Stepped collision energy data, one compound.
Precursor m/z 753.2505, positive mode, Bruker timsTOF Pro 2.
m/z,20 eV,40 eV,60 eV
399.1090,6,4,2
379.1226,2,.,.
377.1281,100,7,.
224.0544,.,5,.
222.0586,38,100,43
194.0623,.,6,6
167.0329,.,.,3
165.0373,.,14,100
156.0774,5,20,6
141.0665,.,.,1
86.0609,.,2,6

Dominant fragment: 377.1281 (C17H21N4O4S+) at low energy, 165.0373 (C9H9OS+) at high energy.
- Precursor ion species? [2M+H]+
- Formula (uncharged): C17H20N4O4S
- 2D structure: O=C(NCC(=O)N1CCOCC1c1ncon1)c1cc2c(s1)CCCC2
